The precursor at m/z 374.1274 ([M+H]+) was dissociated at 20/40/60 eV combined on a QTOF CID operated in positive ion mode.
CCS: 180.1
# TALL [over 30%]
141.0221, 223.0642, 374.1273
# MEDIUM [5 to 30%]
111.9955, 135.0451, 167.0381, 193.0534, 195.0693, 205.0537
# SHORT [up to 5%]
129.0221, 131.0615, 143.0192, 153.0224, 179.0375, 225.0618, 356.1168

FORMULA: C19H20ClN3O3
SMILES: O=C(O)c1cccc(CNC(=O)C2CCN(c3ccc(Cl)cn3)CC2)c1
